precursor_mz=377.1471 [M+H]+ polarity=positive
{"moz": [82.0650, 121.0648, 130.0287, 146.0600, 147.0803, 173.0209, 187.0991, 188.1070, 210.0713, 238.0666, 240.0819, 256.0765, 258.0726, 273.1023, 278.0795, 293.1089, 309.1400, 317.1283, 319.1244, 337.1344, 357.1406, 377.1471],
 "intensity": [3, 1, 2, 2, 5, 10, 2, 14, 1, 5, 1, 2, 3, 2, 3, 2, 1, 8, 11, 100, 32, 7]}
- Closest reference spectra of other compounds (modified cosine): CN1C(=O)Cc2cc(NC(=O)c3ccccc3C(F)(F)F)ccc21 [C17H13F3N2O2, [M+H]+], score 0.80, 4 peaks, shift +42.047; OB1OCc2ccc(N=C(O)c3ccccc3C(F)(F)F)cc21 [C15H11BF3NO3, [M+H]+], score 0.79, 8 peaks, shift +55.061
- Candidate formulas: C20H19F3N2O2 (-0.1 ppm), C15H25N2O7P (-0.3 ppm), C16H29N2O2PS2 (-2.6 ppm), C16H21N6O3P (-3.9 ppm); 55 CHNOPSFCl formulas within 5 ppm
- Empirical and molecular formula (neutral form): C20H19F3N2O2
- Fragmentation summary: 357.1406 C20H19F2N2O2+; 337.1344 C20H18FN2O2+; 319.1244 C20H16FN2O+; 188.1070 C12H14NO+; 173.0209 C8H4F3O+
- Compound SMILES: Cc1cc(NC(=O)c2ccccc2C(F)(F)F)ccc1N1CCCCC1=O
- Which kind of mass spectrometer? Orbitrap ID-X
- CE: NCE 45%
